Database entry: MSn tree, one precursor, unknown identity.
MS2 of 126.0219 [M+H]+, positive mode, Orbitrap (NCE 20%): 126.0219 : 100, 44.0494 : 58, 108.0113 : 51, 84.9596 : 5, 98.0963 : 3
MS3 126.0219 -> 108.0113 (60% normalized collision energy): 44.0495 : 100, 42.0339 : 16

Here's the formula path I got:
C2H8NO3S+ -(H2O)-> C2H6NO2S+
formula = C2H7NO3S
smiles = OS(=O)(=O)CCN
name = taurine
